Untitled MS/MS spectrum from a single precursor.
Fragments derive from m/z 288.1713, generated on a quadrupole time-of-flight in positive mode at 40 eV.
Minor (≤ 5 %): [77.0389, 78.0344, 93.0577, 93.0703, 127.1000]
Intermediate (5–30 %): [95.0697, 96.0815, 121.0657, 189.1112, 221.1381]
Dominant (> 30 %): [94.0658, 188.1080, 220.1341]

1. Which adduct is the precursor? [M+H]+
2. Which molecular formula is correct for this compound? C16H21N3O2
3. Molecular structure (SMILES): C1(OC)CC(c2ncc[nH]2)N(CCOc2ccccc2)C1
